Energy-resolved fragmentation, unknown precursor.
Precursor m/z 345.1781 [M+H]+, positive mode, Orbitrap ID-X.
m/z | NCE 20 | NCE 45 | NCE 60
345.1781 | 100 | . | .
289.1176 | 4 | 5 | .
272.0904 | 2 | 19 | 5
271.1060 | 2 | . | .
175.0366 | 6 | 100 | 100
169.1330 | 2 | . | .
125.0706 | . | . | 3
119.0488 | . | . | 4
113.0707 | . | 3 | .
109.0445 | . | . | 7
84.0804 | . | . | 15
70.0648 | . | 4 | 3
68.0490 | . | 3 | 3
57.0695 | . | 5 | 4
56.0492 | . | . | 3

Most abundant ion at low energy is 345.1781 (C17H24F3N2O2+); at high energy it is 175.0366 (C8H6F3O+).
{"fragments": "272.0904 C13H13F3NO2+; 175.0366 C8H6F3O+; 84.0804 C5H10N+", "formula": "C17H23F3N2O2", "smiles": "CC(C)(C)NC(=O)C1CCN(Cc2ccc(OC(F)(F)F)cc2)C1"}
